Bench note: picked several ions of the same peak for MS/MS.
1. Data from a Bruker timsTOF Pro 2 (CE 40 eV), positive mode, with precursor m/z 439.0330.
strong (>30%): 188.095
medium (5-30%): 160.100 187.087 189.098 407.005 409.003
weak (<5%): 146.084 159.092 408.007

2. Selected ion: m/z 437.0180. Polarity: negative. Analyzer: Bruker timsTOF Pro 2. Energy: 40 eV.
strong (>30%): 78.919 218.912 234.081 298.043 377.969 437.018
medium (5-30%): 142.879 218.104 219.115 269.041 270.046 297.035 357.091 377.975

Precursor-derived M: 438.0257 from 439.0330 as [M+H]+, 438.0253 from 437.0180 as [M-H]-.
Q: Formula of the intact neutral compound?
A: C18H19BrN2O4S
Q: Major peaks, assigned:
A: from the [M-H]- precursor, 377.969 C15H11BrN2O3S-; 297.035 C15H9N2O3S-; 219.115 C12H15N2O2-; 218.912 C6H4BrO2S-; 78.919 Br-
Q: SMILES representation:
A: C(CN1C(=O)CCc2cc(NS(=O)(=O)c3ccccc3Br)ccc21)OC
